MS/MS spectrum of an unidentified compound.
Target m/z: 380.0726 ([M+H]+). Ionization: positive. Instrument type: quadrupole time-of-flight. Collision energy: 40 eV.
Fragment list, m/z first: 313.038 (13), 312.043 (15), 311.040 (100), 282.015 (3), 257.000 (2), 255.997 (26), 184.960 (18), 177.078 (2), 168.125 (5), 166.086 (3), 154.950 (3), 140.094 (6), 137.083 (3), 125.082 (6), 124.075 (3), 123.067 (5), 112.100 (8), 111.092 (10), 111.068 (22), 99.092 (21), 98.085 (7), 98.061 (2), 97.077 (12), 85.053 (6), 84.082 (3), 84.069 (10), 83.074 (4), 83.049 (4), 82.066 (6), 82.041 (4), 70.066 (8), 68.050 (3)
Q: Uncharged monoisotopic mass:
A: 379.0644
Q: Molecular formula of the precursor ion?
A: C15H19BrN5O2+
Q: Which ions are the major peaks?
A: 311.040 C13H16BrN2O2+, 255.997 C10H11BrNO2+, 111.068 C4H7N4+
Q: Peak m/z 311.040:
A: C13H16BrN2O2+
Q: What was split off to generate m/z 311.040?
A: C2H3N3
Q: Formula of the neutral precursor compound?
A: C15H18BrN5O2
Q: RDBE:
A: 9
Q: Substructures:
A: amide, tertiary amine, benzene ring, piperazine, aryl bromide
Q: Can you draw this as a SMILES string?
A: c1(CN2CCN(C(=O)COc3ccc(Br)cc3)CC2)nc[nH]n1
Q: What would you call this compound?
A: 2-(4-bromophenoxy)-1-{4-[(1H-1,2,4-triazol-3-yl)methyl]piperazin-1-yl}ethan-1-one
